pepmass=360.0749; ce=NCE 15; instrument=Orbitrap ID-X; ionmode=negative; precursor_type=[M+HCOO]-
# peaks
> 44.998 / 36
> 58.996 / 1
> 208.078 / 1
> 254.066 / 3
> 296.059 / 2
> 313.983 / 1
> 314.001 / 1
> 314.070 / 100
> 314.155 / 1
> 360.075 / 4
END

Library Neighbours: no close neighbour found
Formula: C14H18FNO2S2
Neutral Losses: CH2O2 (formic acid from the adduct) to 314.070
Groups: amide, alcohol, thioether, benzene ring, aryl fluoride
Smiles: O=C(Cc1ccc(F)cc1)NCC1(O)CSCCSC1
